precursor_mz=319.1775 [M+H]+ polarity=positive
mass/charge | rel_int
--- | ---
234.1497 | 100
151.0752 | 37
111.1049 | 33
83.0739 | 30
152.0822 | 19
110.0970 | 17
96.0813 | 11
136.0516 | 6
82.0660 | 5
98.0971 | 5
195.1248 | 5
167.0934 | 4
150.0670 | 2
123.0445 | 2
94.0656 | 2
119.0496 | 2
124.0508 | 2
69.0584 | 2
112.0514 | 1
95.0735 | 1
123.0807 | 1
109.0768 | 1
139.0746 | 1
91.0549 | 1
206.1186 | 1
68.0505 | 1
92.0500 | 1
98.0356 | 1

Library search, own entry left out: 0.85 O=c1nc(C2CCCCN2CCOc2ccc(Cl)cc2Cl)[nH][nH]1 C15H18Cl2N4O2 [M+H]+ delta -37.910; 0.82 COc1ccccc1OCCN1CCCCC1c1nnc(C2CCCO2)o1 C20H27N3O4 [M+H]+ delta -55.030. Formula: C16H22N4O3. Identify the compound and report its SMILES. O(CCN1CCCCC1c1nc(=O)[nH][nH]1)c1ccc(OC)cc1. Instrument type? Bruker timsTOF Pro 2. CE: 40 eV. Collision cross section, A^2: 174.1.
